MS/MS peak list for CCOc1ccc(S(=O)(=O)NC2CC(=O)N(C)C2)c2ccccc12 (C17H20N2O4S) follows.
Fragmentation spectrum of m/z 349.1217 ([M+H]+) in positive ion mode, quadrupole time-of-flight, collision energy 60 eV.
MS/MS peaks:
{"data": [[77.0389, 3], [103.0547, 23], [105.0341, 15], [114.0464, 4], [115.0541, 100], [117.0701, 7], [118.0652, 5], [118.0743, 4], [131.0491, 39], [143.0493, 58], [159.0444, 39], [171.0797, 4]]}
CCS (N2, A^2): 181.2
